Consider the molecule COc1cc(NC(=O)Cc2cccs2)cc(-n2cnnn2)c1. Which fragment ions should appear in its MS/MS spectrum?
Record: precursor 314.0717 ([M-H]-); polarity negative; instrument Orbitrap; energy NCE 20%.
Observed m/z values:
m/z              intensità [%]
97.0111          8
122.9904         6
147.0431         54
158.0351         3
162.0664         71
173.0222         6
174.0301         14
188.0456         45
259.0537         2
271.0413         23
286.0647         4
314.0708         100
